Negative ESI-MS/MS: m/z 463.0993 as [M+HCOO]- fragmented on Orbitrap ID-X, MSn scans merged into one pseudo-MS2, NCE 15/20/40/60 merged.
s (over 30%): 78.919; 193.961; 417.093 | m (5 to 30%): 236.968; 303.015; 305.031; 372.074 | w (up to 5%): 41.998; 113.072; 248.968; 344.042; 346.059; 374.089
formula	C19H23BrN4O2
smiles	NC(=O)C1CCCN1C1CCN(C(=O)c2cc3c(Br)cccc3[nH]2)CC1
